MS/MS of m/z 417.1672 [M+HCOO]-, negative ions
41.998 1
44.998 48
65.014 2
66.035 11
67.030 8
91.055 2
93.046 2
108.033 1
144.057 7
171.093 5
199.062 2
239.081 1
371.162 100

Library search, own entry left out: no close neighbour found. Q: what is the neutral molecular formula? C21H20N6O. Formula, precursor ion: C22H21N6O3-. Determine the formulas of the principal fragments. 371.162 C21H19N6O-; 67.030 C3H3N2-; 66.035 C4H4N-. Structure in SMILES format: Cc1c(C(=O)NCc2ccc(-n3ccnc3)nc2)cnn1Cc1ccccc1. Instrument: Orbitrap ID-X, MSn scans merged into one pseudo-MS2. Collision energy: merged NCE 15/20/40/60.
